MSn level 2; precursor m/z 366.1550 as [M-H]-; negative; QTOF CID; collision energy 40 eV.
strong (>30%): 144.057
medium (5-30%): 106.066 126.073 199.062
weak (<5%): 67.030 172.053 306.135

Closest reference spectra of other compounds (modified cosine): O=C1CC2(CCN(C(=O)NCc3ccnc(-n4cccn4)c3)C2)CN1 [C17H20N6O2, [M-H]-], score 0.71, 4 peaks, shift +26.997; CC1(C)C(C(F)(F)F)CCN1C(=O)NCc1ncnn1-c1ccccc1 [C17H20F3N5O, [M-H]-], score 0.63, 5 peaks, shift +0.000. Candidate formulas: C9H22ClF4N9 (0.0 ppm), C17H20F3N5O (+0.8 ppm), C12H27ClN7O2P (-8.1 ppm); 57 CHNOPSFCl formulas within 10 ppm. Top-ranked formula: C17H20F3N5O. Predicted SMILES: CC1(C)C(C(F)(F)F)CCN1C(=O)NCc1ccnc(-n2cccn2)c1. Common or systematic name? 2,2-dimethyl-N-{[2-(1H-pyrazol-1-yl)pyridin-4-yl]methyl}-3-(trifluoromethyl)pyrrolidine-1-carboxamide.
